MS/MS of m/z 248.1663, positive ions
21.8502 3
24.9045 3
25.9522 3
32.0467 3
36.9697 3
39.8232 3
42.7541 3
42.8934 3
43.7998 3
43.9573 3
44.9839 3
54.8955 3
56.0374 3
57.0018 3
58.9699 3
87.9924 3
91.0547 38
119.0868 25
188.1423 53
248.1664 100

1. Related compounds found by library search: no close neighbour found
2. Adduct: [M+H]+
3. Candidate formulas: C12H22FNO3 (+2.6 ppm), C8H21N7S (+4.5 ppm), C15H21NO2 (+7.3 ppm), C10H19F2N5 (-7.4 ppm); 5 CHNOPSFCl formulas within 10 ppm
4. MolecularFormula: C15H21NO2
5. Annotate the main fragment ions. 119.0868 C9H11+; 91.0547 C7H7+
6. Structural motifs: carboxylic acid, tertiary amine, benzene ring, piperidine
7. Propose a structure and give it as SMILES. CC1(c2ccccc2)CCCN(CCC(=O)O)C1
8. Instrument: Bruker timsTOF Pro 2
9. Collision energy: 20/40/60 eV combined
10. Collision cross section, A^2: 157.1
